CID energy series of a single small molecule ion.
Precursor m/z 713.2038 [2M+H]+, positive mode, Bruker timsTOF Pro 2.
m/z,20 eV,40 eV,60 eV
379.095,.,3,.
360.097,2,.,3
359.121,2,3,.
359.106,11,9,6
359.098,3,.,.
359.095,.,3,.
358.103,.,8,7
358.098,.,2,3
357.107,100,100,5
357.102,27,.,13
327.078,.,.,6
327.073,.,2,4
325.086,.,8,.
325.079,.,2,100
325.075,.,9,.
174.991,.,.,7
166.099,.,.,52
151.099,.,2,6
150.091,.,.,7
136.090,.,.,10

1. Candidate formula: C14H20N4O3S2
2. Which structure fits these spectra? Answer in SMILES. COCc1nc2n(n1)CCCC2NS(=O)(=O)c1cc(C)sc1C
3. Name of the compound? N-[2-(methoxymethyl)-5H,6H,7H,8H-[1,2,4]triazolo[1,5-a]pyridin-8-yl]-2,5-dimethylthiophene-3-sulfonamide
